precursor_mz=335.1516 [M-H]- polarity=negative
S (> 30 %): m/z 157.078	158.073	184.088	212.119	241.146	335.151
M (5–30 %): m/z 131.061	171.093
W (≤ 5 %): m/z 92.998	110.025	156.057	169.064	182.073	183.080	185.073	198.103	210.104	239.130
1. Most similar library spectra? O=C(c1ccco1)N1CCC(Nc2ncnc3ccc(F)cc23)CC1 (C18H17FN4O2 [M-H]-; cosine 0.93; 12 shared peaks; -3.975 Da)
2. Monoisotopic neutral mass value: 336.1586
3. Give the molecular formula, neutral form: C19H20N4O2
4. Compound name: N-[1-(furan-2-carbonyl)piperidin-4-yl]-6-methylquinazolin-4-amine
5. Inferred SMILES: Cc1ccc2ncnc(NC3CCN(C(=O)c4ccco4)CC3)c2c1
6. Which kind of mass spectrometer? Bruker timsTOF Pro 2
7. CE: 40 eV
8. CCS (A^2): 188.4
